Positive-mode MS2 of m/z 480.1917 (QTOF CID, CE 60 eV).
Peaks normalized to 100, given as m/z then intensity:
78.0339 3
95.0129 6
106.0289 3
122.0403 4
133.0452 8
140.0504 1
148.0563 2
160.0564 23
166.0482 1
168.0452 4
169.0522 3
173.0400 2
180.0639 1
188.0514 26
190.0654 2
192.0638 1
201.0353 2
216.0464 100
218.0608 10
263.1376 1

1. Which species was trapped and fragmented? [M+H]+
2. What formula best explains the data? C24H25F4N3O3
3. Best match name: 2,2,2-trifluoro-1-{1'-[6-(2-fluorophenoxy)pyridine-3-carbonyl]-[3,4'-bipiperidin]-1-yl}ethan-1-one
4. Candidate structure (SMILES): O=C(c1ccc(Oc2ccccc2F)nc1)N1CCC(C2CCCN(C(=O)C(F)(F)F)C2)CC1
